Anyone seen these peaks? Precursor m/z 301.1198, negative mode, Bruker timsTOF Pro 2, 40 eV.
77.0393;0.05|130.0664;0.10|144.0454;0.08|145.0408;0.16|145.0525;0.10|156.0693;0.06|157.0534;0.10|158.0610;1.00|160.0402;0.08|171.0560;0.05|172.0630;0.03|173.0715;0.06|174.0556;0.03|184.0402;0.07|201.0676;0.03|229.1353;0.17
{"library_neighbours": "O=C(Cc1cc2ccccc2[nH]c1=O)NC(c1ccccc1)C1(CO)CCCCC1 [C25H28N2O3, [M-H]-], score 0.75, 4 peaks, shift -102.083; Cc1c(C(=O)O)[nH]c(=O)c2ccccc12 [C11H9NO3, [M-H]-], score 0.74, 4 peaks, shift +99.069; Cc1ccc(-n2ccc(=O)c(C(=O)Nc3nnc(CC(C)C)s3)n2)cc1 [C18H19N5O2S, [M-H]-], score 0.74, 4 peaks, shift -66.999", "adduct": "[M-H]-", "candidate_formulas": "C16H18N2O4 (+1.4 ppm), C17H14N6 (-3.0 ppm), C16H18F4O (-7.6 ppm), C9H23FN4O2S2 (+8.0 ppm); 41 CHNOPSFCl formulas within 10 ppm", "formula": "C16H18N2O4", "smiles": "CC(C)CN1C(=O)c2ccccc2N2C(=O)CCC12C(=O)O"}
